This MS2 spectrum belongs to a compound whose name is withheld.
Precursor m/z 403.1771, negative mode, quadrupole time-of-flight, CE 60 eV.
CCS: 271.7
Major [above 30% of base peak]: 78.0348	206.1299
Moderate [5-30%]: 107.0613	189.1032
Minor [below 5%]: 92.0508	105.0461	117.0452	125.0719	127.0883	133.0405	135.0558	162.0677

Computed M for [M+HCOO]-: 403.1771 - 44.9982 = 358.1789
Of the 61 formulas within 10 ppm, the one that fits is C19H23FN4O2 (-4.5 ppm, RDBE 10).
Reading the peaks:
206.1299 C11H16N3O-, loss of C9H8FNO3
189.1032 C11H13N2O-, loss of C9H11FN2O3
125.0719 C6H9N2O-, loss of C14H15FN2O3
107.0613 C6H7N2-, loss of C14H17FN2O4
78.0348 C5H4N-, loss of C15H20FN3O4
Compound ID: 2-({[(4-fluorophenyl)methyl]carbamoyl}amino)-N-[(pyridin-3-yl)methyl]pentanamide; molecular formula C19H23FN4O2; SMILES CCCC(NC(=O)NCc1ccc(F)cc1)C(=O)NCc1cccnc1
